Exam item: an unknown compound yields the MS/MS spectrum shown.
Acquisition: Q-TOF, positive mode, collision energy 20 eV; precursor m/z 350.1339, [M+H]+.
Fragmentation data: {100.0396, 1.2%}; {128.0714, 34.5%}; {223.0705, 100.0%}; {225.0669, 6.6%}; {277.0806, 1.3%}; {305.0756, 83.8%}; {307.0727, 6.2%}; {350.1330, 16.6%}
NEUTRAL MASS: 349.1260
PRECURSOR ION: C17H21FN3O2S+
FRAGMENTS: 305.0756 C15H14FN2O2S+, 223.0705 C11H12FN2S+, 128.0714 C6H10NO2+
NEUTRAL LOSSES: C2H7N (dimethylamine or ethylamine) to 305.0756
FORMULA: C17H20FN3O2S
RDBE: 9
GROUPS: amide; benzene ring; thiazole; aryl fluoride
SMILES: CCNC(=O)CCC(=O)Nc1nc(C)c(Cc2ccc(F)cc2)s1
